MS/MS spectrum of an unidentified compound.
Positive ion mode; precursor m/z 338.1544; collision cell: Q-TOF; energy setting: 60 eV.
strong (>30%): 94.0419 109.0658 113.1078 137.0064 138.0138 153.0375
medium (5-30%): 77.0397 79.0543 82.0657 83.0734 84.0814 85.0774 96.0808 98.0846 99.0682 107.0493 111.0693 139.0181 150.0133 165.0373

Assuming [M+H]+, subtracting the adduct gives 338.1544 - 1.0073 = 337.1471 Da for the neutral.
Taking C16H23N3O3S from the 46 candidates at 10 ppm (+3.3 ppm error, RDBE 7).
Product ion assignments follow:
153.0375 C8H9OS+, loss of C8H15N3O2
137.0064 C7H5OS+, loss of C9H19N3O2
113.1078 C6H13N2+, loss of C10H11NO3S
109.0658 C7H9O+, loss of C9H15N3O2S
107.0493 C7H7O+, loss of C9H17N3O2S
84.0814 C5H10N+, loss of C11H14N2O3S
82.0657 C5H8N+, loss of C11H16N2O3S
The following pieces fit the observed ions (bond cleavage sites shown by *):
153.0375 *CSc1cccc(OC)c1
137.0064 *Sc1cccc(OC)c1
113.1078 *CN1CCCN(*)CC1
109.0658 *c1cccc(OC)c1
The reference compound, COc1cccc(SCC(=O)N2CCCN(CC(N)=O)CC2)c1, has the formula C16H23N3O3S.
